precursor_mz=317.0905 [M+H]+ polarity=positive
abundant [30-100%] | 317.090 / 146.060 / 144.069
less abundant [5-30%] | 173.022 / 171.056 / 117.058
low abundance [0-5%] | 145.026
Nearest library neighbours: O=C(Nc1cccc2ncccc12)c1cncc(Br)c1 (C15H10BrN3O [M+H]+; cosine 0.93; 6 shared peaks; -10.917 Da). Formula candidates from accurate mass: C11H19ClF2N2O2S (+2.7 ppm), C17H11F3N2O (+2.8 ppm), C13H26Cl2S2 (-6.6 ppm); 66 CHNOPSFCl formulas within 10 ppm. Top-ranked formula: C17H11F3N2O. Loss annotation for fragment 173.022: C9H8N2. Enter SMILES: O=C(Nc1cccc2cnccc12)c1cccc(C(F)(F)F)c1. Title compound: N-(isoquinolin-5-yl)-3-(trifluoromethyl)benzamide. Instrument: Bruker timsTOF Pro 2. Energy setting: 40 eV. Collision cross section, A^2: 176.6.
